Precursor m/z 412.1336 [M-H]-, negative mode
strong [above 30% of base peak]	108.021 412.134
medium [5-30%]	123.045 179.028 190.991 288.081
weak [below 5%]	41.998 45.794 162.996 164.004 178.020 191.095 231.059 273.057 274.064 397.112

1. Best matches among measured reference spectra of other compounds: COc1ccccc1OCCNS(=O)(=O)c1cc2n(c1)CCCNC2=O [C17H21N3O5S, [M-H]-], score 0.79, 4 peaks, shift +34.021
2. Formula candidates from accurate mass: C21H23N3O4S (-0.1 ppm), C13H23Cl2F2N9 (-3.1 ppm), C19H28NO5PS (-4.1 ppm); 83 CHNOPSFCl formulas within 5 ppm
3. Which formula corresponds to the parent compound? C21H23N3O4S
4. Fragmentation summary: 288.081 C14H14N3O2S-; 190.991 C8H3N2O2S-; 179.028 C8H7N2OS-; 164.004 C7H4N2OS-; 123.045 C7H7O2-
5. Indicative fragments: 41.998 = cyanate
6. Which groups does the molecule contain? methoxy; urea; benzene ring; piperidine; thiazole
7. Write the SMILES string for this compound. COc1ccc(OC2CCN(C(=O)Nc3nc4c(OC)cccc4s3)CC2)cc1
8. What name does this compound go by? N-(4-methoxy-1,3-benzothiazol-2-yl)-4-(4-methoxyphenoxy)piperidine-1-carboxamide
9. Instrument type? Orbitrap ID-X
10. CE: NCE 20/45/60 merged
